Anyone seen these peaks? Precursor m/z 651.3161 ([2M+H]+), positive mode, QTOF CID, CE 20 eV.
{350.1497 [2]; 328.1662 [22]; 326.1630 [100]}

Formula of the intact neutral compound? C17H19N5O2. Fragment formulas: 326.1630 C17H20N5O2+.
